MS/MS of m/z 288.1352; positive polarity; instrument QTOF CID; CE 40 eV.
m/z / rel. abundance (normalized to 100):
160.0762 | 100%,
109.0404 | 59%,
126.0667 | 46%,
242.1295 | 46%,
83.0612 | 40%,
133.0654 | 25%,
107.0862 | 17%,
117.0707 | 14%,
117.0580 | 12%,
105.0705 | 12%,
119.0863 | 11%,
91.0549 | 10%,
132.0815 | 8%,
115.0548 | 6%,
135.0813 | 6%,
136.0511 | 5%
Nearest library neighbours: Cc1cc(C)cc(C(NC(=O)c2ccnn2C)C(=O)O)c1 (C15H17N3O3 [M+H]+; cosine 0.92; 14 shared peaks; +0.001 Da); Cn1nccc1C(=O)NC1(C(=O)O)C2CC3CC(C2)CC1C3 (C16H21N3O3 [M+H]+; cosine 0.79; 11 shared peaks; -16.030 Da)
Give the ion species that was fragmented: [M+H]+
Which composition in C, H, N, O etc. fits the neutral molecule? C15H17N3O3
Fragment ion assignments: 242.1295 C14H16N3O+; 160.0762 C10H10NO+; 126.0667 C5H8N3O+; 109.0404 C5H5N2O+; 83.0612 C4H7N2+
In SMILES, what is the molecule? Cc1cccc(C(NC(=O)c2ccnn2C)C(=O)O)c1C
